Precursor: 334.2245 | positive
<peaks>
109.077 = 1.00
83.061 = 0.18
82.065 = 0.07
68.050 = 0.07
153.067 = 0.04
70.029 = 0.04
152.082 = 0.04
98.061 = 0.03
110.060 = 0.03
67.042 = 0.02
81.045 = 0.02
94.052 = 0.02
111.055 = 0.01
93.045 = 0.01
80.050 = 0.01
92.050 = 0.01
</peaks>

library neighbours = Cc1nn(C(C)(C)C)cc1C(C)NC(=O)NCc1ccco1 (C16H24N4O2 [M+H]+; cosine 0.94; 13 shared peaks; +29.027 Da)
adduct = [M+H]+
candidate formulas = C17H27N5O2 (+2.2 ppm), C12H27F4N5O (+6.2 ppm), C14H31N5O2S (-7.9 ppm), C14H28F5N3 (-9.3 ppm); 13 CHNOPSFCl formulas within 10 ppm
formula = C17H27N5O2
precursor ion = C17H28N5O2+
smiles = Cc1nn(C(C)(C)C)cc1C(C)NC(=O)NCc1c(C)noc1C
instrument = Bruker timsTOF Pro 2
collision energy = 60 eV
ccs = 172.3
